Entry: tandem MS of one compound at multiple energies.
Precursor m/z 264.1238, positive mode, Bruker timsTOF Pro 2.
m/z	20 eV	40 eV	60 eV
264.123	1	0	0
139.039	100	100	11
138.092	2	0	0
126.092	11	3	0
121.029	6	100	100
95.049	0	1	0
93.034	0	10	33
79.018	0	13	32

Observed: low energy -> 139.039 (C7H7O3+) base peak; high energy -> 121.029 (C7H5O2+) base peak.
State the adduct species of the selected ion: [M+H]+. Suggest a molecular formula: C14H17NO4. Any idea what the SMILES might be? Cc1oc(CN(C)C(=O)C2CC=CC2)cc1C(=O)O.
